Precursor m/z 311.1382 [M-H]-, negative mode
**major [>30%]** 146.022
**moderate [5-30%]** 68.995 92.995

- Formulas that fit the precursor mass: C16H19F3N2O (+1.7 ppm), C14H16N8O (+2.5 ppm), C15H24ClF3O (-4.2 ppm); 36 CHNOPSFCl formulas within 10 ppm
- Chemical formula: C16H19F3N2O
- Give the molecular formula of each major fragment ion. 146.022 C6H3F3N-, 68.995 CF3-
- Sum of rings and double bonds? 7
- Does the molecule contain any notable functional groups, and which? amide, pyridine, trifluoromethyl
- 2D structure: O=C(NCCC1CC2CCC1C2)c1cccnc1C(F)(F)F
- MS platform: Bruker timsTOF Pro 2
- Which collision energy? 60 eV
- Collision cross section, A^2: 172.5
